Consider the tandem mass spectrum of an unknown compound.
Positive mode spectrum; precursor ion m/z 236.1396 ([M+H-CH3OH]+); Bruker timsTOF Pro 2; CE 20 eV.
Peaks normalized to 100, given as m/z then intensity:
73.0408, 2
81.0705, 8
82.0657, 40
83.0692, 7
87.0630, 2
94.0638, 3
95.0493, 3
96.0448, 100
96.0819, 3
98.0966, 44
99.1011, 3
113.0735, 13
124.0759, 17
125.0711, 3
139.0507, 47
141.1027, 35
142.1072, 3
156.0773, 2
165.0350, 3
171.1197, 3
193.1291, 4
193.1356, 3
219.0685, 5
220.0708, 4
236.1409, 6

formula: C13H21N3O3
groups: methoxy; urea; piperidine
smiles: COC1(C)CCN(C(=O)NCc2ncoc2C)CC1
